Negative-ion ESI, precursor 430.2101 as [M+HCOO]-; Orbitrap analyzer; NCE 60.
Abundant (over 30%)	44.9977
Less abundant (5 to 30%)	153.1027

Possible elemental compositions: C12H29ClFN9O2 (+0.6 ppm), C11H29FN9O3P (+1.0 ppm), C20H27N5O3 (+1.3 ppm), C17H28FN5O4 (-1.6 ppm), C18H32N3O4P (-3.0 ppm); 27 CHNOPSFCl formulas within 5 ppm. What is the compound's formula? C20H27N5O3.
